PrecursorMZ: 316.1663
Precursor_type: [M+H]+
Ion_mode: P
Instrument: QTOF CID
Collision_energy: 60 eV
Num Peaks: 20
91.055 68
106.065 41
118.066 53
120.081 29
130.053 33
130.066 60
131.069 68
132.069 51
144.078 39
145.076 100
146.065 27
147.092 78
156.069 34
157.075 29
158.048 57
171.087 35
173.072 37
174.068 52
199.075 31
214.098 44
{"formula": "C17H21N3O3", "smiles": "Cc1cc(NC(=O)CC2OCCCO2)n(-c2ccccc2C)n1"}
